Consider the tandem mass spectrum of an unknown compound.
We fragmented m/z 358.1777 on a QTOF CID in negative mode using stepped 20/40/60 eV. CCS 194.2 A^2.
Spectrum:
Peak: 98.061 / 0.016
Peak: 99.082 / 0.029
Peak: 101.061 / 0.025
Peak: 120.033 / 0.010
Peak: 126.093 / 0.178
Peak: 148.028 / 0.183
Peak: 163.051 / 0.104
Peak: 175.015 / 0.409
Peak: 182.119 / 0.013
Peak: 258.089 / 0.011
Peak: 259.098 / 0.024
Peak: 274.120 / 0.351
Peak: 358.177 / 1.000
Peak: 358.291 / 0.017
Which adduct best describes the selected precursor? [M-H]-
What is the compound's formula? C19H25N3O4
Canonical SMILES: N(C(=O)C1CCCN(C(=O)C(C)CC)C1)c1ccc2c(c1)oc(=O)n2C
